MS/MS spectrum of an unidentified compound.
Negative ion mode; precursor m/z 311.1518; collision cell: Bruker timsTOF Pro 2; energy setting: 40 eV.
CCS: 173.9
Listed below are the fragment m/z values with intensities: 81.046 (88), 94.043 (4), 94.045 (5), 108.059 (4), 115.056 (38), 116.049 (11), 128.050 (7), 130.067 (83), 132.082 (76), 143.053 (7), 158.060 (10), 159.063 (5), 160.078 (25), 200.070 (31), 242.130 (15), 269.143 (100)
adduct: [M-H]-
neutral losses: C2H2O (ketene) to 269.143
formula: C17H20N4O2
rdbe: 10
smiles: CC(=O)N1Cc2ccccc2CC1C(=O)NCc1ccnn1C
name: (3S)-2-acetyl-N-[(1-methyl-1H-pyrazol-5-yl)methyl]-1,2,3,4-tetrahydroisoquinoline-3-carboxamide
